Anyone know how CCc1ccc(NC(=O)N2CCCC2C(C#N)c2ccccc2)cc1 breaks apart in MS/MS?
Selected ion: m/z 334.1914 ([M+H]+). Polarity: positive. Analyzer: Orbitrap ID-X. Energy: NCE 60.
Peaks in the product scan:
* 70.0648 (100)
* 93.0569 (7)
* 94.0648 (16)
* 115.0539 (3)
* 122.0960 (19)
* 128.0616 (4)
* 143.0852 (3)
